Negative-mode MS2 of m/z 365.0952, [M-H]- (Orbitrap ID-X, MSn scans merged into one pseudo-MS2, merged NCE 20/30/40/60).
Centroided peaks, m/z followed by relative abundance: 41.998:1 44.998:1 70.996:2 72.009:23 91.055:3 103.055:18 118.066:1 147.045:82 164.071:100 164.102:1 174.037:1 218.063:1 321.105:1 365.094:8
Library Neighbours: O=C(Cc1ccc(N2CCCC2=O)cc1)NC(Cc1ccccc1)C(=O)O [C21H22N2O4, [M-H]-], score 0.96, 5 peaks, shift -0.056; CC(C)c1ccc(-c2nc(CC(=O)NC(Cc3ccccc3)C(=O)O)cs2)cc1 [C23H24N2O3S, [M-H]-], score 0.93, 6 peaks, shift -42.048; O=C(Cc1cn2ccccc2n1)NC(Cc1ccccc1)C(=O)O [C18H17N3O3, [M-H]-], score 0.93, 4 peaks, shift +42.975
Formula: C20H18N2O3S
Precursor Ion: C20H17N2O3S-
Fragments: 164.071 C9H10NO2-; 147.045 C9H7O2-; 103.055 C8H7-; 91.055 C7H7-; 72.009 C2H2NO2-
Rdbe: 13
Groups: carboxylic acid, amide, benzene ring, thiazole
Smiles: O=C(Cc1csc(-c2ccccc2)n1)NC(Cc1ccccc1)C(=O)O
